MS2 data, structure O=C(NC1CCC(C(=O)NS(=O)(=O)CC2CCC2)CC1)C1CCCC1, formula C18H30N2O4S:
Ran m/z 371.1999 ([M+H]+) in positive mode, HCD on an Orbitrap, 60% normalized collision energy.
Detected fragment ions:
- Minor, ≤ 5 %: 108.0805 114.0910 234.0582
- Intermediate, 5–30 %: 41.0385 55.0540 81.0695 83.0852
- Dominant, > 30 %: 69.0695 126.0909
